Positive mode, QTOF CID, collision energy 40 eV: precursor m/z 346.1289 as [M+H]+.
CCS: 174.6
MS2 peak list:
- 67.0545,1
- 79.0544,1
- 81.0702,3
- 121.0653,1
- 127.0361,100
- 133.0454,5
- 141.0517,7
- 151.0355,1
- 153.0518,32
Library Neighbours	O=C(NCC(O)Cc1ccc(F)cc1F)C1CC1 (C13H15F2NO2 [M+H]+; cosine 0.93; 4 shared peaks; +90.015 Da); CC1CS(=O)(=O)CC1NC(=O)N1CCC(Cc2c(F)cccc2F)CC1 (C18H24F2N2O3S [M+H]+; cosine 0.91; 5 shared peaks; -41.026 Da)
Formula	C16H21F2NO3S
Fragments	153.0518 C9H7F2+; 141.0517 C8H7F2+; 127.0361 C7H5F2+
Smiles	CCS(=O)(=O)CC(=O)NCC1(c2c(F)cccc2F)CCCC1
